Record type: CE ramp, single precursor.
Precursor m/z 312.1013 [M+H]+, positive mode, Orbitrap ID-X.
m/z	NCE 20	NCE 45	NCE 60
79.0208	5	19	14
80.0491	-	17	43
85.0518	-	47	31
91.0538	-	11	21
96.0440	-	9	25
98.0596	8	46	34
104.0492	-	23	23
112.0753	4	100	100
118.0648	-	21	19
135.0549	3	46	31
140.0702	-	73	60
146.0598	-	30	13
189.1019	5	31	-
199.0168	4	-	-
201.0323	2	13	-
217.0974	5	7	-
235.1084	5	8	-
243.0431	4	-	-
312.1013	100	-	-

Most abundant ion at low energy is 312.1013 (C13H18N3O4S+); at high energy it is 112.0753 (C6H10NO+).
{"fragments": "201.0323 C7H9N2O3S+, 189.1019 C11H13N2O+, 140.0702 C7H10NO2+, 135.0549 C7H7N2O+, 112.0753 C6H10NO+, 104.0492 C7H6N+, 98.0596 C5H8NO+, 96.0440 C5H6NO+", "formula": "C13H17N3O4S", "smiles": "CNS(=O)(=O)c1ccc(C(=O)N2CCOCC23CC3)cn1"}
